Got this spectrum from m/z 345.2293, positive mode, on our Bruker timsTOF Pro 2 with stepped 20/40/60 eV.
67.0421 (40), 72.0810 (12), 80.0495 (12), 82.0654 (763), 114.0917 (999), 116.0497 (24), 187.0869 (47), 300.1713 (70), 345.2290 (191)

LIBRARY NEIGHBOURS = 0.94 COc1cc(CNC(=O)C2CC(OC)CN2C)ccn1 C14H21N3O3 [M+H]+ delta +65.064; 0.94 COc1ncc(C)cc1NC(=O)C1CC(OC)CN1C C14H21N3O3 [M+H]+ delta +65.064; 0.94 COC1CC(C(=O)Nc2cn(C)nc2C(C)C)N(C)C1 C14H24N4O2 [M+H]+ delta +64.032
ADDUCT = [M+H]+
CANDIDATE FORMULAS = C11H30ClFN8O (+1.5 ppm), C19H28N4O2 (+2.3 ppm), C9H29FN10OS (-3.0 ppm), C14H26F2N8 (-8.2 ppm); 22 CHNOPSFCl formulas within 10 ppm
FORMULA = C19H28N4O2
FRAGMENTS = 300.1713 C17H22N3O2+, 114.0917 C6H12NO+, 82.0654 C5H8N+
SMILES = COC1CC(C(=O)N(CCN(C)C)Cc2cccc(C#N)c2)N(C)C1
